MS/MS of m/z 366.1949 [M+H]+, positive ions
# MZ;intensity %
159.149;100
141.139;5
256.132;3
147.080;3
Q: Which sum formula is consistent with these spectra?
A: C19H28ClN3O2
Q: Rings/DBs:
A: 7
Q: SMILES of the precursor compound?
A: CC(C)(O)CN1CCN(C(=O)NC2CC(c3ccc(Cl)cc3)C2)CC1
Q: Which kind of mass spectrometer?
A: Orbitrap ID-X
Q: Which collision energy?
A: NCE 20
